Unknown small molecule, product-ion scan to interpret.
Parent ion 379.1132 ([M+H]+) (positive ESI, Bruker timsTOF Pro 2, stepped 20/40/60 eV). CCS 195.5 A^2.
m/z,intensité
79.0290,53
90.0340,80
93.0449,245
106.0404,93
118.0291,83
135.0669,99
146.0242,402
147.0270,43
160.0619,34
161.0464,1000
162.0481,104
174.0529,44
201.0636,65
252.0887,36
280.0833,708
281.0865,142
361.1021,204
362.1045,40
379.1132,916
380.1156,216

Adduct [M+H]+ -> M = 379.1132 - 1.0073 = 378.1059 Da
Accurate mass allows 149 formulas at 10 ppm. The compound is C16H13F3N6O2 (+1.9 ppm, 12 rings plus double bonds).
Proposed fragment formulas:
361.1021 C16H12F3N6O+, loss of water (H2O)
280.0833 C14H10N5O2+, loss of C2H4F3N
146.0242 C8H4NO2+, loss of C8H10F3N5
135.0669 C6H7N4+, loss of C10H7F3N2O2
118.0291 C7H4NO+, loss of C9H10F3N5O
Pieces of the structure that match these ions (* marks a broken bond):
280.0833 *C(=O)c1cccc(NC(=O)c2nc3nccc(C)n3n2)c1
146.0242 *C(=O)Nc1cccc(C(*)=O)c1
135.0669 *c1nc2nccc(C)n2n1
These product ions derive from Cc1ccnc2nc(C(=O)Nc3cccc(C(=O)NCC(F)(F)F)c3)nn12, molecular formula C16H13F3N6O2.
